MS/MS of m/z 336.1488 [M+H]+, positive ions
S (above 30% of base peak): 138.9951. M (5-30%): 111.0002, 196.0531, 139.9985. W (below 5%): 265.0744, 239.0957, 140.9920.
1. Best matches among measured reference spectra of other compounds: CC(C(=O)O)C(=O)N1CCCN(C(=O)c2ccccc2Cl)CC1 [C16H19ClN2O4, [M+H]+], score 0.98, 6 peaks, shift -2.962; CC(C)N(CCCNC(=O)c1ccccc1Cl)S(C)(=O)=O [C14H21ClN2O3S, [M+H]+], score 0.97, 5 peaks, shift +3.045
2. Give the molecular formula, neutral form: C17H22ClN3O2
3. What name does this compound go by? 4-(4-chlorobenzoyl)-N-(2-methylprop-2-en-1-yl)-1,4-diazepane-1-carboxamide
4. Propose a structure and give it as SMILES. C=C(C)CNC(=O)N1CCCN(C(=O)c2ccc(Cl)cc2)CC1
5. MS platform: Bruker timsTOF Pro 2
6. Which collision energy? 40 eV
